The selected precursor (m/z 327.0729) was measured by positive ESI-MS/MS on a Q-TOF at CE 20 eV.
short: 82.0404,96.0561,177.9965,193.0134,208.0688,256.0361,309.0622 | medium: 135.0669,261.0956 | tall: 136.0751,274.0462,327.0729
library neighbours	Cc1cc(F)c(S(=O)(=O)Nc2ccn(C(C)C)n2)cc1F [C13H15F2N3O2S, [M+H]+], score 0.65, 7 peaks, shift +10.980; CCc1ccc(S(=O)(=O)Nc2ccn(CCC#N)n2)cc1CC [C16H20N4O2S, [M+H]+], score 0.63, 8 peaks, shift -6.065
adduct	[M+H]+
candidate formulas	C16H14N4S2 (-1.1 ppm), C13H12F2N4O2S (+2.2 ppm), C14H11N6O2P (-7.6 ppm); 92 CHNOPSFCl formulas within 10 ppm
formula	C13H12F2N4O2S
precursor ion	C13H13F2N4O2S+
rdbe	9
smiles	Cc1cc(F)c(S(=O)(=O)Nc2ccn(CCC#N)n2)cc1F
